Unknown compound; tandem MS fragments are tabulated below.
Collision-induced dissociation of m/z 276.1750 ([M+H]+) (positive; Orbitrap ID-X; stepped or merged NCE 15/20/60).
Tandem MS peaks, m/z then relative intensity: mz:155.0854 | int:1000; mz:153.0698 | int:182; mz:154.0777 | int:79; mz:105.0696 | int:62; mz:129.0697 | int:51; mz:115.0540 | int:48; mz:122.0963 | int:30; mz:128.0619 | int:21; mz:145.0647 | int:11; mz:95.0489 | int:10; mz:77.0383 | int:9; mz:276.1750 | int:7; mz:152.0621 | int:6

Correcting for [M+H]+, the parent compound comes out at 276.1750 - 1.0073 = 275.1677 Da.
Candidates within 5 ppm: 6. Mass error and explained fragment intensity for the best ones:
C20H21N +1.2 ppm, 99%
C7H20F3N7O -1.5 ppm, 76%
C10H19F2N7 +2.6 ppm, 92%
C17H22FNO -3.0 ppm, 88%
The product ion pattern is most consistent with C20H21N (mass error +1.2 ppm, RDBE 11).
Annotated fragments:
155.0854 C12H11+, loss of C8H11N
154.0777 C12H10+, loss of C8H12N
153.0698 C12H9+, loss of C8H13N
129.0697 C10H9+, loss of C10H13N
122.0963 C8H12N+, loss of C12H10
115.0540 C9H7+, loss of C11H15N
105.0696 C8H9+, loss of C12H13N
Cleavage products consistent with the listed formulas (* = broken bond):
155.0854 *C(C)c1cccc2ccccc12
154.0777 *C(C)c1cccc2ccccc12
153.0698 *C(C)c1cccc2ccccc12
129.0697 *c1cccc2ccccc12
Formula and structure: C20H21N; CC(NC(C)c1cccc2ccccc12)c1ccccc1
